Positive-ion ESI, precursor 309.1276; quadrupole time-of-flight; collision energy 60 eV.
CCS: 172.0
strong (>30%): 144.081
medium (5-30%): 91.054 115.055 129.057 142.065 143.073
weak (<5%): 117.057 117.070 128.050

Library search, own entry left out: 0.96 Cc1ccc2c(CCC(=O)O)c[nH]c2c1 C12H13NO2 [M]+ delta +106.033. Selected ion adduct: [M+H]+. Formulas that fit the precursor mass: C13H14F2N6O (+2.0 ppm), C15H20N2O3S (+2.8 ppm), C12H19ClF2N4O (-4.0 ppm), C14H23Cl2FN2 (-6.2 ppm), C7H19ClF2N6O3 (+9.1 ppm); 41 CHNOPSFCl formulas within 10 ppm. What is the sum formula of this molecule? C15H20N2O3S. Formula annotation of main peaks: 144.081 C10H10N+, 143.073 C10H9N+, 142.065 C10H8N+, 129.057 C9H7N+, 128.050 C9H6N+, 115.055 C9H7+. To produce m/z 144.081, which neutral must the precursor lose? C5H11NO3S. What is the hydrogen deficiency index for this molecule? 7. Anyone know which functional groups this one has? amide; sulfone; benzene ring; indole. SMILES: CCS(=O)(=O)CCNC(=O)Cc1c[nH]c2cc(C)ccc12.
